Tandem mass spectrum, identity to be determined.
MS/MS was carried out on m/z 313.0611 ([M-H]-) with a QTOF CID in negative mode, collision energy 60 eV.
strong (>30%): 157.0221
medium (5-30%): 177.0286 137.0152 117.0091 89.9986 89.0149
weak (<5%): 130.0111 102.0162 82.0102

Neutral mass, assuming [M-H]-: 313.0611 + 1.0073 = 314.0684 Da.
Candidates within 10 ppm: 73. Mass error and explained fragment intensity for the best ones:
C7H10F4N8S -0.5 ppm, 100%
C9H8F2N8O3 -1.2 ppm, 100%
C14H10F4N2O2 +1.7 ppm, 100%
C12H15FN4OS2 +4.0 ppm, 100%
C17H9F3N2O +5.3 ppm, 100%
NOTE: C14H10F4N2O2 and C7H10F4N8S tie on coverage -> reporting C14H10F4N2O2 (+1.7 ppm, RDBE 9)
Here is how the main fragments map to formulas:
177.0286 C6H4F3N2O-, loss of C8H5FO
157.0221 C6H3F2N2O-, loss of C8H6F2O
137.0152 C6H2FN2O-, loss of C8H7F3O
117.0091 C6HN2O-, loss of C8H8F4O
89.9986 C5NO-, loss of C9H9F4NO
Putative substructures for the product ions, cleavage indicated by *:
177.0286 *Nc1cc(C(F)(F)F)c[nH]c1=O
89.9986 *c1c[nH]c(=O)c(*)c1
Spectrum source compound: O=C(Cc1ccc(F)cc1)Nc1cc(C(F)(F)F)c[nH]c1=O, C14H10F4N2O2.
